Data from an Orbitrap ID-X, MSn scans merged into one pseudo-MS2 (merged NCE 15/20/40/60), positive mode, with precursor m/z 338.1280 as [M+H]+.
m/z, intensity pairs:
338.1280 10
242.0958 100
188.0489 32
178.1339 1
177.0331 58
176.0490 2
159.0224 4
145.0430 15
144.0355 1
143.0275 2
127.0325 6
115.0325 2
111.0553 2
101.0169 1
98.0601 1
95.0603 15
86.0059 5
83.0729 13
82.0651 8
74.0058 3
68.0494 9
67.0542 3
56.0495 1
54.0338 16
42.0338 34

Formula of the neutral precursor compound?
C14H19N5O3S
Structural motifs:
sulfonamide, piperidine, imidazole, pyrimidine
Connectivity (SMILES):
Cc1nc(S(=O)(=O)N2CCCC(Oc3ncccn3)C2)cn1C
